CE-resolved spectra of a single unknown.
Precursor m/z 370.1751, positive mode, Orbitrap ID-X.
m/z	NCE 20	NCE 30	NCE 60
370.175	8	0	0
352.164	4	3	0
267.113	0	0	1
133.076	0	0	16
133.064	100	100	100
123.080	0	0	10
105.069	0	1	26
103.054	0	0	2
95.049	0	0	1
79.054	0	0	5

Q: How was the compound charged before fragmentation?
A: [M+H]+
Q: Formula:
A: C20H23N3O4
Q: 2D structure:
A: Cc1ccc(C(=O)Nc2cc(C(=O)N3CCOCC3)cn(C)c2=O)cc1C
